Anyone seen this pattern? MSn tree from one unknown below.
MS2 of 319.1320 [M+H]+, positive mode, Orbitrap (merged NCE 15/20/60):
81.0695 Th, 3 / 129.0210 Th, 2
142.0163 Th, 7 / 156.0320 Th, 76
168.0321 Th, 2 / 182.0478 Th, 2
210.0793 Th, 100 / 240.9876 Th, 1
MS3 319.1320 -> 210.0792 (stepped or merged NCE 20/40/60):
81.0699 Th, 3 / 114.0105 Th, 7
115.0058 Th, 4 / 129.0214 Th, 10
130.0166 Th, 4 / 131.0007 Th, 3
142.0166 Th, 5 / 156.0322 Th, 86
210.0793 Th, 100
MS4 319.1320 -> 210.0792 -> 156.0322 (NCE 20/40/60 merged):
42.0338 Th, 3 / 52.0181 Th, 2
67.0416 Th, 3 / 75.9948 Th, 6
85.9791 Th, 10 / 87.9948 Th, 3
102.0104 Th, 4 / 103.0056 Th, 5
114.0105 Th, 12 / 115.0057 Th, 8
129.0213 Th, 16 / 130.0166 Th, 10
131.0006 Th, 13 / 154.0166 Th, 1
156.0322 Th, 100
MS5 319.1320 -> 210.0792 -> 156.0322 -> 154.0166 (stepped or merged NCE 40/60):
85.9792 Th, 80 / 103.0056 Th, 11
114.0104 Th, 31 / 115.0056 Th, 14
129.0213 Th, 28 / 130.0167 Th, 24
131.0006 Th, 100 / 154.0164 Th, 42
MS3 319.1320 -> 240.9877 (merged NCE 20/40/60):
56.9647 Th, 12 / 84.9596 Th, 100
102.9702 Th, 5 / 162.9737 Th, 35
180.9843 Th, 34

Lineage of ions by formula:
C16H20ClN4O+ -(C6H7NO)-> C10H13ClN3+ -(C4H6)-> C6H7ClN3+ -(H2)-> C6H5ClN3+
Predicted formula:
C16H19ClN4O
Proposed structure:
n1cc(Cl)cnc1N1CCCC(COc2cccc(C)n2)C1
What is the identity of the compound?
5-chloro-2-(3-{[(6-methylpyridin-2-yl)oxy]methyl}piperidin-1-yl)pyrimidine
